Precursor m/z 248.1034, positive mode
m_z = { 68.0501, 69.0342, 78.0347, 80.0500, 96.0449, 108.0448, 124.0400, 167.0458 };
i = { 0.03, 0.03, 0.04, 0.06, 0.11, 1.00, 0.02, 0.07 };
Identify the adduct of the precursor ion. [M+H]+. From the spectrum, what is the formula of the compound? C12H13N3O3. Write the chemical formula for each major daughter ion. 167.0458 C7H7N2O3+, 108.0448 C6H6NO+, 96.0449 C5H6NO+. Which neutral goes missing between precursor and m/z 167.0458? C5H7N. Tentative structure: Cc1[nH]ccc1C(=O)N1CC2C(=O)NC(=O)C2C1. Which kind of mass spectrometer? Bruker timsTOF Pro 2. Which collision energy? 40 eV. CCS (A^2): 155.4.
